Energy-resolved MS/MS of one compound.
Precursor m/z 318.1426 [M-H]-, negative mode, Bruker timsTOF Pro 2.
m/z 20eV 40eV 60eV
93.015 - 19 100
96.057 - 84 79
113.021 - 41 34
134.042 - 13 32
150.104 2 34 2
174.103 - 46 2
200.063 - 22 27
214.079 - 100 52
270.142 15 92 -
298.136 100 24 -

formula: C17H19F2N3O
smiles: Cc1cnn(CC2CC2)c1NC(=O)CCc1cc(F)ccc1F
